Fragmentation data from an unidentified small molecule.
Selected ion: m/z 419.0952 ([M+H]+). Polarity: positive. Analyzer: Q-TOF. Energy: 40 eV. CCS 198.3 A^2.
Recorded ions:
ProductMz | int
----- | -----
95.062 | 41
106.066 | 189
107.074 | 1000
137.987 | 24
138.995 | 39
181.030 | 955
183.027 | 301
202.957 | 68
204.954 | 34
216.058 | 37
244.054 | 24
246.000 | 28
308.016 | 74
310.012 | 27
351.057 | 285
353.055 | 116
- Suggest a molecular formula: C19H19ClN4O3S
- Predicted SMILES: CN(c1ccccc1)S(=O)(=O)c1ccc(Cl)c(C(=O)NCCn2cccn2)c1
